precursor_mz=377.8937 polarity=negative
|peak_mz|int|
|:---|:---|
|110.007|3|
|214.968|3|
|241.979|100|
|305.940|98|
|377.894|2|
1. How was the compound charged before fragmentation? [M-H]-
2. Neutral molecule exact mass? 378.9022
3. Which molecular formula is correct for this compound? C8H8Cl3N3O4S2
4. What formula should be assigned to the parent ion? C8H7Cl3N3O4S2-
5. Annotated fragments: 305.940 C8H5ClN3O4S2-, 241.979 C8H5ClN3O2S-
6. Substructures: aniline nitrogen, sulfonamide, benzene ring, aryl chloride
7. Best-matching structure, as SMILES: NS(=O)(=O)c1cc2c(cc1Cl)NC(C(Cl)Cl)NS2(=O)=O
8. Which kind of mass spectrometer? Orbitrap ID-X
9. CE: 20% (normalized)
